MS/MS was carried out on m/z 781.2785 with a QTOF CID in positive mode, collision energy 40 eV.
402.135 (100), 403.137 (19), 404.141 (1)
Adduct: [2M+Na]+
Formula: C20H18FN5O2
